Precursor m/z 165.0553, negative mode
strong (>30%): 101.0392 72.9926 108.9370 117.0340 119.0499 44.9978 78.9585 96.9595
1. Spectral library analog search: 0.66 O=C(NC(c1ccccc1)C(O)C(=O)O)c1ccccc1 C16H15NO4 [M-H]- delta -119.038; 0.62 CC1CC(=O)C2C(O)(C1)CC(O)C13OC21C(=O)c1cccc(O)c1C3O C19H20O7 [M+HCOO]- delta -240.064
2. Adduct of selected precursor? [M-H]-
3. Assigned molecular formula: C9H10O3
4. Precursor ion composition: C9H9O3-
5. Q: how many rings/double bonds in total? 5
6. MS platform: Orbitrap ID-X
7. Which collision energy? NCE 60%
